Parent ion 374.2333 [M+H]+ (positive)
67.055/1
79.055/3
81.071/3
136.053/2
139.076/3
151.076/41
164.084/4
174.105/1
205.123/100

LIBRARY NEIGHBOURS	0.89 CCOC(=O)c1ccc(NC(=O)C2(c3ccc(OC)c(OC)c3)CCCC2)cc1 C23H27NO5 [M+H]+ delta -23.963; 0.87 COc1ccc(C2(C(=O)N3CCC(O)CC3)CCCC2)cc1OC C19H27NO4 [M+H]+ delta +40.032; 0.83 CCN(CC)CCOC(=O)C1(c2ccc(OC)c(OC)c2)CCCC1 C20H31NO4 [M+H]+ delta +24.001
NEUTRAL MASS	373.2253
FORMULA	C22H31NO4
PRECURSOR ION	C22H32NO4+
FRAGMENTS	205.123 C13H17O2+, 164.084 C10H12O2+, 151.076 C9H11O2+
SMILES	COc1ccc(C2(C(=O)NC3CCOC4(CCC4)C3)CCCC2)cc1OC
INSTRUMENT	Bruker timsTOF Pro 2
COLLISION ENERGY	40 eV
CCS	194.4
